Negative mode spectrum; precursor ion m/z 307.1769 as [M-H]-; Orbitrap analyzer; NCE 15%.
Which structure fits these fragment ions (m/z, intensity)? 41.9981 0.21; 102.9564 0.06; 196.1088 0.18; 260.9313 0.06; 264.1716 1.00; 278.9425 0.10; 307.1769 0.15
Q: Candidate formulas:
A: C15H24N4O3 (-2.2 ppm), C14H28O7 (+2.2 ppm), C15H27ClF2N2 (+3.5 ppm); 7 CHNOPSFCl formulas within 5 ppm
Q: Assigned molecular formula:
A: C15H24N4O3
Q: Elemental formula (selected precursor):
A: C15H23N4O3-
Q: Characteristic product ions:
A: 41.9981 = cyanate
Q: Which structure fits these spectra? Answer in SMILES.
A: c1(CNC(=O)NCC2CCC2)cn(C(C)(C)C)c(=O)[nH]c1=O
